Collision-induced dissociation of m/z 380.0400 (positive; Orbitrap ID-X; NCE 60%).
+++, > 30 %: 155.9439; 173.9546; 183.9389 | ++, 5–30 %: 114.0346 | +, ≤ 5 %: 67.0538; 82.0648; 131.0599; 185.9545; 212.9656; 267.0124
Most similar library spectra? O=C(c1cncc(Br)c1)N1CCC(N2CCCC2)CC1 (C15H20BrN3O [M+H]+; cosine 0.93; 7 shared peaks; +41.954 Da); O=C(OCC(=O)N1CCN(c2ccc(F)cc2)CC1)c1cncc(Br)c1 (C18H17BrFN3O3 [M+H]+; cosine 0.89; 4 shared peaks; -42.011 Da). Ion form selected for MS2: [M+H]+. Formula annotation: C16H15BrFN3O2. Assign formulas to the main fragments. 183.9389 C6H3BrNO+; 155.9439 C5H3BrN+; 114.0346 C5H5FNO+. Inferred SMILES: O=C(c1cncc(Br)c1)N1CCC(COc2ccc(F)cn2)C1.
